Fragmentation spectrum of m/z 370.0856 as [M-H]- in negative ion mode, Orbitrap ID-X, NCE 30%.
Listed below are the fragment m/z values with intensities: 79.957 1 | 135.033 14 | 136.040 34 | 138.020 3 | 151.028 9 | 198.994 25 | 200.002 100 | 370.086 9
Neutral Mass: 371.0940
Formula: C18H17N3O4S
Smiles: NC(=O)c1cc(S(=O)(=O)Nc2ccc3cc(C4CC4)[nH]c3c2)ccc1O
Name: CD73-IN-1
